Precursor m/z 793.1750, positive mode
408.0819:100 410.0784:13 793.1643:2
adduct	[2M+Na]+
formula	C19H19N3O2S2
instrument	Bruker timsTOF Pro 2
collision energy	20 eV
ccs	270.4
